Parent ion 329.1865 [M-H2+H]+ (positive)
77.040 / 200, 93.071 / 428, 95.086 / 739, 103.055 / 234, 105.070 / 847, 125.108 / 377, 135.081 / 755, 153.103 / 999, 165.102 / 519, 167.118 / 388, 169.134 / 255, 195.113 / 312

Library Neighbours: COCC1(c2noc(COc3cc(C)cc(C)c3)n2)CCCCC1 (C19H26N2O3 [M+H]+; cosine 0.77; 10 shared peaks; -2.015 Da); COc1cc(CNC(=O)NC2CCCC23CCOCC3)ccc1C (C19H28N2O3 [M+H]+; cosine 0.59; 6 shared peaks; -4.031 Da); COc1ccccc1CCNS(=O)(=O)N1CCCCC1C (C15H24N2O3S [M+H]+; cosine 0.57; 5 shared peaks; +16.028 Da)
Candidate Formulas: C19H26N2O3 (+1.6 ppm), C17H28F2N2S (+2.3 ppm), C17H31O4P (-3.4 ppm), C16H30N2O3S (-8.6 ppm), C17H25F3N2O (+9.0 ppm); 25 CHNOPSFCl formulas within 10 ppm
Formula: C19H26N2O3
Diagnostic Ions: 77.040 = phenyl
Smiles: CCc1ccccc1OCc1nc(C2(COC)CCCCC2)no1
Instrument: Bruker timsTOF Pro 2
Collision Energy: 40 eV
Ccs: 179.7
